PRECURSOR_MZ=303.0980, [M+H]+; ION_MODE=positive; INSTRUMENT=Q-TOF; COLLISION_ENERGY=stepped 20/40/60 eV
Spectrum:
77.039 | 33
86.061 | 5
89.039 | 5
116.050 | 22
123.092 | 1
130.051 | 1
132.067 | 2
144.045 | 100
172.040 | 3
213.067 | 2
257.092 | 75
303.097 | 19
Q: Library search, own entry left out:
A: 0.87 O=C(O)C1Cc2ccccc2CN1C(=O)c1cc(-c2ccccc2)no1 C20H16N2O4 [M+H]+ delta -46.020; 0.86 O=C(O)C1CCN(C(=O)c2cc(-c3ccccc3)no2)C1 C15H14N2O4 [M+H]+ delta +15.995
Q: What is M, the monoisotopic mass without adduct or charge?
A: 302.0903
Q: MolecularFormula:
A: C15H14N2O5
Q: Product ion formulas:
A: 257.092 C14H13N2O3+; 144.045 C9H6NO+; 77.039 C6H5+
Q: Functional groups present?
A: carboxylic acid; amide; benzene ring; morpholine
Q: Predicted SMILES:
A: O=C(O)C1CN(C(=O)c2cc(-c3ccccc3)no2)CCO1
